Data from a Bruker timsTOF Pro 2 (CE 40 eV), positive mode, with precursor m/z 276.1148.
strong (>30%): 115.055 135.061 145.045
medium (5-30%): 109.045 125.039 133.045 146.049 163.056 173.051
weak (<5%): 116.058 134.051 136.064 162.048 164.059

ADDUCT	[M+H]+
FORMULA	C14H14FN3O2
SMILES	Cc1noc(CNC(=O)C2CC2c2cccc(F)c2)n1
